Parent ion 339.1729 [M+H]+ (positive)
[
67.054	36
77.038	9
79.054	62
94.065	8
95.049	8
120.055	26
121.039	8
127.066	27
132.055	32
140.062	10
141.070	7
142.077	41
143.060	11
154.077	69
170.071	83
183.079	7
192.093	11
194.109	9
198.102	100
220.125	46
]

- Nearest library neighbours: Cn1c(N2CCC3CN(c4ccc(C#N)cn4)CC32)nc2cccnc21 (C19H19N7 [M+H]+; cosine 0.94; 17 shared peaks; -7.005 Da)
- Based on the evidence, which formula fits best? C18H19FN6
- Main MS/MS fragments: 220.125 C12H15FN3+; 198.102 C12H12N3+; 170.071 C10H8N3+; 154.077 C7H9FN3+; 79.054 C6H7+
- What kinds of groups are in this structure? nitrile; pyridine; pyrrolidine; pyrimidine; aryl fluoride
- 2D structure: CCc1ncnc(N2CCC3CN(c4ccc(C#N)cn4)CC32)c1F
- Which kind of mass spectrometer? Orbitrap ID-X
- Which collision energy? NCE 60%
